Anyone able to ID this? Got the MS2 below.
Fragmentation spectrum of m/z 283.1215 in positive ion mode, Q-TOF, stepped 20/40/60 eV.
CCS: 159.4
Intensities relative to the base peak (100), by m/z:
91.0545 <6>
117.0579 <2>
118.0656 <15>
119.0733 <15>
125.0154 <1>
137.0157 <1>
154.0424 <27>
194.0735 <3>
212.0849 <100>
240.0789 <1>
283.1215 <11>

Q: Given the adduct [M+H]+, what is the neutral mass? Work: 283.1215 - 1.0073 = 282.1142 Da.
There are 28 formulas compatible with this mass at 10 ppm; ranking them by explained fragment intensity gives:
C14H19ClN2O2 +2.5 ppm, 100%
C13H19N2O3P +3.2 ppm, 100%
C15H14N4O2 +9.0 ppm, 100%
No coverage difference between C14H19ClN2O2 and C15H14N4O2 was observed; formula = C14H19ClN2O2 (+2.5 ppm, RDBE 6).
Key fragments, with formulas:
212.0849 C11H15ClNO+, loss of C3H5NO
154.0424 C8H9ClN+, loss of C6H11NO2
119.0733 C8H9N+, loss of C6H11ClNO2
118.0656 C8H8N+, loss of C6H12ClNO2
91.0545 C7H7+, loss of C7H13ClN2O2; benzyl/tropylium
Pretty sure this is CC(N)C(=O)N1CC(c2ccccc2Cl)OCC1C - formula checks out as C14H19ClN2O2.
